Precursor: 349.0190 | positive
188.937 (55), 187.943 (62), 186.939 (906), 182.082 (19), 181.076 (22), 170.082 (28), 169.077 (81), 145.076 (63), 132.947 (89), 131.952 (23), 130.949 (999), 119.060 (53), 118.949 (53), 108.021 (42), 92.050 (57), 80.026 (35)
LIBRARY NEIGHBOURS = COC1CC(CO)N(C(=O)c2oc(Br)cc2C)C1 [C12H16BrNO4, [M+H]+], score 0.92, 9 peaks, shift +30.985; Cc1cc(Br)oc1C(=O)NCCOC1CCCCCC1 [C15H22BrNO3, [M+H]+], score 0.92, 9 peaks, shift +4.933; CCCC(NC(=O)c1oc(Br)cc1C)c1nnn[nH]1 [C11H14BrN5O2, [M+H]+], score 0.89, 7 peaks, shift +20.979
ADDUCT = [M+H]+
NEUTRAL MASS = 348.0110
FORMULA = C15H13BrN2O3
GROUPS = amide; lactam; benzene ring; furan; aryl bromide
SMILES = Cc1cc(Br)oc1C(=O)N1CCC(=O)Nc2ccccc21
INSTRUMENT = Bruker timsTOF Pro 2
COLLISION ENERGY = 60 eV
CCS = 228.4
